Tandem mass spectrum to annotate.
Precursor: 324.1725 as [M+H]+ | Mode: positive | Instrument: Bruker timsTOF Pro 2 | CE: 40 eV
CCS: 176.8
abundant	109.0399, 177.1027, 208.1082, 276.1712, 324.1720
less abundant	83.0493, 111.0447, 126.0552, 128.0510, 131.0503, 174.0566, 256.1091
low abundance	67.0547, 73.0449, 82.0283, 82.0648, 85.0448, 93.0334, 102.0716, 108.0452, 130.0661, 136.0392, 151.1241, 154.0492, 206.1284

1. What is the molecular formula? C16H22FN3O3
2. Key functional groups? carboxylic acid; amide; pyrrolidine; pyrazole
3. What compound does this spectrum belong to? 2-[1-(3-cyclopentyl-1-methyl-1H-pyrazole-5-carbonyl)pyrrolidin-3-yl]-2-fluoroacetic acid
4. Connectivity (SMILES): C1CC(C(F)C(=O)O)CN1C(=O)c1cc(C2CCCC2)nn1C
